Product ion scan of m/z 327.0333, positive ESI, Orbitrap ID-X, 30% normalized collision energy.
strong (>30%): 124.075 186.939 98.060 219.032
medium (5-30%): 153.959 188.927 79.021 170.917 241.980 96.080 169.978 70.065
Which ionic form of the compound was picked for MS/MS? [M+H-H2O]+
Major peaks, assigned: 186.939 C6H4BrO2+; 124.075 C7H10NO+; 98.060 C5H8NO+
Deduce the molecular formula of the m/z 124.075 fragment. C7H10NO+
What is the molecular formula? C13H17BrN2O4
Q: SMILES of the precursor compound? Cc1cc(C(=O)NCC(O)CN2CCCC2=O)oc1Br
